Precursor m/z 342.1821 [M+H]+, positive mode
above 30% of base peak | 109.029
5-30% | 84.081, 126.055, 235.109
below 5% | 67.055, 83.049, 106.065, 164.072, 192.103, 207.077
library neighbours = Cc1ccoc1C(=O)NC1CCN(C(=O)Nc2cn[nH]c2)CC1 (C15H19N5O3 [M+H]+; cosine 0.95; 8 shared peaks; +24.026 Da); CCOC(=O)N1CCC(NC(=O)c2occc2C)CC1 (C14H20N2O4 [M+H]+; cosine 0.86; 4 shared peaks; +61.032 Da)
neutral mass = 341.1739
formula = C19H23N3O3
precursor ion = C19H24N3O3+
fragments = 126.055 C6H8NO2+, 109.029 C6H5O2+, 84.081 C5H10N+
diagnostic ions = 84.081 = tetrahydropyridinium (piperidine type)
rdbe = 10
smiles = c1cc(NC(=O)N2CCC(NC(=O)c3ccc(C)o3)CC2)ccc1C
name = 4-(5-methylfuran-2-amido)-N-(4-methylphenyl)piperidine-1-carboxamide
instrument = Bruker timsTOF Pro 2
collision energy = 40 eV
ccs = 186.9
